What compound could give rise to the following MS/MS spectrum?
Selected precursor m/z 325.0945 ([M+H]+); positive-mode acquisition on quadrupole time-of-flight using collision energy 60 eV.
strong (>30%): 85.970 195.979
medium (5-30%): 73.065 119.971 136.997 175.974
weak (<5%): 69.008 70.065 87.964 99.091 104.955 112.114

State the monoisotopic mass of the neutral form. 324.0868. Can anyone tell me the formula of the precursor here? C11H16F3N4O2S+. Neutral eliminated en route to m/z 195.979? C7H15NO. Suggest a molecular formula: C11H15F3N4O2S. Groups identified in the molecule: alcohol, urea, trifluoromethyl. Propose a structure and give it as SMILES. O=C(Nc1nnc(C(F)(F)F)s1)N(CCCCO)C1CC1.
